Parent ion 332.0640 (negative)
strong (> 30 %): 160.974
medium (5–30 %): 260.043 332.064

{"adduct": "[M-H]-", "neutral_mass": "333.0705", "formula": "C13H19NO5S2", "fragments": "260.043 C10H14NO3S2-; 160.974 C5H5O2S2-", "smiles": "CC(C)CN(CCC(=O)O)C(=O)c1ccc(S(C)(=O)=O)s1", "instrument": "Bruker timsTOF Pro 2", "collision_energy": "20 eV", "ccs": "177.1"}
